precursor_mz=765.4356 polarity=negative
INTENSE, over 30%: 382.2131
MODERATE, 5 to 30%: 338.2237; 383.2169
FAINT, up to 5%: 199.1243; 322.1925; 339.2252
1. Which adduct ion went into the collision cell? [2M-H]-
2. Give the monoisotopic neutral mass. 383.2209
3. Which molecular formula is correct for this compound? C22H29N3O3
4. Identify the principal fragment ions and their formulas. 382.2131 C22H28N3O3-; 338.2237 C21H28N3O-; 199.1243 C13H15N2-
5. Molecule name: 3-(1-{4-[(2,2-dimethylcyclopentyl)carbamoyl]phenyl}-3,5-dimethyl-1H-pyrazol-4-yl)propanoic acid
6. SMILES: Cc1nn(-c2ccc(C(=O)NC3CCCC3(C)C)cc2)c(C)c1CCC(=O)O
7. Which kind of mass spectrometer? Bruker timsTOF Pro 2
8. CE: 60 eV
9. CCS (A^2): 274.5
